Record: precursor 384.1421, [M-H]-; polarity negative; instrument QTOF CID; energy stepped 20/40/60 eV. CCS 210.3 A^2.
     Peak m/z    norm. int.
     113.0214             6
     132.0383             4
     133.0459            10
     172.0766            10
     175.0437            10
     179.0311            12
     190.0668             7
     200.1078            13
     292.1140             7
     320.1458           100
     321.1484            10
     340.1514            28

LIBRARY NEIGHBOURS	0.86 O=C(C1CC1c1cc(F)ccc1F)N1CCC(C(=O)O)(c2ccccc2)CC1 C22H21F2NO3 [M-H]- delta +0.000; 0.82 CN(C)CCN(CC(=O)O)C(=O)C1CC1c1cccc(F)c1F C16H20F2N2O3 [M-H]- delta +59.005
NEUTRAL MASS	385.1489
CANDIDATE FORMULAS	C22H21F2NO3 (+1.1 ppm), C17H24F5NOS (-1.3 ppm), C20H21ClFN5 (+6.3 ppm), C13H23N9OS2 (+7.0 ppm); 93 CHNOPSFCl formulas within 10 ppm
FORMULA	C22H21F2NO3
NEUTRAL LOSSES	CO2 (carbon dioxide) to 340.1514
SMILES	O=C(C1CC1c1cccc(F)c1F)N1CCC(C(=O)O)(c2ccccc2)CC1
